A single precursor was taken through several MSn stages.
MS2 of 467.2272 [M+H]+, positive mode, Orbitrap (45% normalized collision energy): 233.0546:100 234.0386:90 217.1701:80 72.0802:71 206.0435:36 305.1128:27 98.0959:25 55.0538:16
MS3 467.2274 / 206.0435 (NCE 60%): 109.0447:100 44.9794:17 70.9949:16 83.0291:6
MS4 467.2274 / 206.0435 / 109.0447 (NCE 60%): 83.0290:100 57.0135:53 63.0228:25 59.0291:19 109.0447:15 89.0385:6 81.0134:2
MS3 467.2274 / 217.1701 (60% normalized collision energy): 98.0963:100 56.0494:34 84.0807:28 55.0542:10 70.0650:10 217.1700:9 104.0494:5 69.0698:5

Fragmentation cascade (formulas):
C26H32FN4OS+, minus C15H23N3O gives C11H9FNS+, minus C4H3NS gives C7H6F+
C26H32FN4OS+, minus C12H11FN2OS gives C14H21N2+
Formula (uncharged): C26H31FN4OS. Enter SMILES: O=C(Cc1csc(Cc2ccc(F)cc2)n1)NCCCCN1CCN(c2ccccc2)CC1.
